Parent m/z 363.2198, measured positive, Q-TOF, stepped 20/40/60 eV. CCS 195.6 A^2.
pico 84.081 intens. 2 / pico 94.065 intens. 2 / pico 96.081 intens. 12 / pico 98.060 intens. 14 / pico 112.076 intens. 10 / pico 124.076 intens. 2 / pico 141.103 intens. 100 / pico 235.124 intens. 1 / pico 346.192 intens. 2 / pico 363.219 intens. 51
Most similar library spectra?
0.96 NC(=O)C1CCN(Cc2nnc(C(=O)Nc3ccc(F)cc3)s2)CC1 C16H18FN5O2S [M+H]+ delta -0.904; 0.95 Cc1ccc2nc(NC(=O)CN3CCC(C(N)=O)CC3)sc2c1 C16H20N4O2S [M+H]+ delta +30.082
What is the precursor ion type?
[M+H]+
Exact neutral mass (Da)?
362.2118
What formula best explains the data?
C19H27FN4O2
Structure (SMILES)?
NC(=O)C1CCN(CCC(=O)N2CCN(c3ccc(F)cc3)CC2)CC1
